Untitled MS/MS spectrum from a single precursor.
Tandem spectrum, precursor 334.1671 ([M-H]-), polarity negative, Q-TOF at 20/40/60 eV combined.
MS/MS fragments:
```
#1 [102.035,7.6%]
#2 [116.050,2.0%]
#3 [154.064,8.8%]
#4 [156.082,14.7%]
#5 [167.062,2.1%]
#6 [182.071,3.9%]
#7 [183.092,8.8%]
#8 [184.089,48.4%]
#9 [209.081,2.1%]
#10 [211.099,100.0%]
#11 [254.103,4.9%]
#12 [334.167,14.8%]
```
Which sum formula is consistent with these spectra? C19H21N5O. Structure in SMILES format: O=C(NC1CC=CCC1)N1CCc2nnc(-c3ccncc3)cc2C1.
